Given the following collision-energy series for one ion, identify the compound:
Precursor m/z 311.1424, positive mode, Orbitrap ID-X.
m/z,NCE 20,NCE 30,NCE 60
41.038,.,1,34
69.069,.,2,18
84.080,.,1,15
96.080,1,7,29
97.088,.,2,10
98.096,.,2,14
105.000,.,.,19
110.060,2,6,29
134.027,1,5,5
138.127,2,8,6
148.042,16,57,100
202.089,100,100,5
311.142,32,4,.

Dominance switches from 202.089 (C9H16NO2S+) to 148.042 (C5H10NO2S+) across the collision energy range.
1. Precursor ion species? [M+H]+
2. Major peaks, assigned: 202.089 C9H16NO2S+, 148.042 C5H10NO2S+, 110.060 C6H8NO+, 105.000 C3H5O2S+, 98.096 C6H12N+, 96.080 C6H10N+, 84.080 C5H10N+, 69.069 C5H9+
3. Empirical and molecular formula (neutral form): C15H22N2O3S
4. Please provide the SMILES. Cc1cccc(OCC2CCCN(S(=O)(=O)C3CC3)C2)n1
